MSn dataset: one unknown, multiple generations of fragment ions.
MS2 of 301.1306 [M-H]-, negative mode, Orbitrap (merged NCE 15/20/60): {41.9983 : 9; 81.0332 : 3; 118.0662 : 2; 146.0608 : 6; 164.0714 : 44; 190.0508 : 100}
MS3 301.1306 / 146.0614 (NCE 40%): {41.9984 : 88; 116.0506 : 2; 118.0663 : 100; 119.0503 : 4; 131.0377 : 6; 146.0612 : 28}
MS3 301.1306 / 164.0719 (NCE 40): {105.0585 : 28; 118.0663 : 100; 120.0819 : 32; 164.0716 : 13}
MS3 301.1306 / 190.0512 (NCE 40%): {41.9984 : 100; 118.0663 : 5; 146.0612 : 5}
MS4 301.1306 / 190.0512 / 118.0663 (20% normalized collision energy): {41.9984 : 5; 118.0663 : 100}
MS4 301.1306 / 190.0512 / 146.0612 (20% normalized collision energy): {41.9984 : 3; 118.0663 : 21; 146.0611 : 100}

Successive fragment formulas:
C15H17N4O3-, minus C6H9N3O2 gives C9H8NO-
C15H17N4O3-, minus C6H7N3O gives C9H10NO2-
C15H17N4O3-, minus C5H9N3 gives C10H8NO3-, minus C2O3 gives C8H8N-
C15H17N4O3-, minus C5H9N3 gives C10H8NO3-, minus CO2 gives C9H8NO-
Formula: C15H18N4O3
Smiles: CCn1ccc(NC(=O)Nc2cccc(CCC(=O)O)c2)n1
